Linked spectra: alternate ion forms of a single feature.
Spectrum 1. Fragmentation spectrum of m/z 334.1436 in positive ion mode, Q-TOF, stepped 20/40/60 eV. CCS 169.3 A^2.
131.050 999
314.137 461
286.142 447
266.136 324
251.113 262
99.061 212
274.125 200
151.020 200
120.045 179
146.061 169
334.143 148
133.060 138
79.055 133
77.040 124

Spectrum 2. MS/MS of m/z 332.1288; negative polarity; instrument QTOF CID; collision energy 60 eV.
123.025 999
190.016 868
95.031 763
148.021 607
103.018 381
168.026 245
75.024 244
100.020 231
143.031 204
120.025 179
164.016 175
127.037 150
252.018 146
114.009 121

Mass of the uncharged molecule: 333.1363 from 334.1436 as [M+H]+, 333.1361 from 332.1288 as [M-H]-.
{"formula": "C16H19F4NO2", "fragments": "from the [M+H]+ precursor, 314.137 C16H19F3NO2+, 274.125 C16H17FNO2+, 151.020 C8H4FO2+, 99.061 C6H8F+", "smiles": "CCOc1ccccc1C(F)(F)C(=O)NCC1CCC(F)(F)C1", "name": "N-[(3,3-difluorocyclopentyl)methyl]-2-(2-ethoxyphenyl)-2,2-difluoroacetamide"}
